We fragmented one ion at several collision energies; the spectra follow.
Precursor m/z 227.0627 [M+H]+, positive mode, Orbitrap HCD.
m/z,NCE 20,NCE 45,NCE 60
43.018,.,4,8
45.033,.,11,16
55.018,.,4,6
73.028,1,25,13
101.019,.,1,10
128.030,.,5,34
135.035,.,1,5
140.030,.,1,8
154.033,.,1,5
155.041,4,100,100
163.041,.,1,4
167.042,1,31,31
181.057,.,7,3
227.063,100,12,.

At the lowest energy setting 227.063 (C10H9F2N2O2+) is the base peak; at the highest, 155.041 (C7H5F2N2+) is.
Formula: C10H8F2N2O2
Smiles: O=C(O)CCn1cnc2cc(F)c(F)cc21
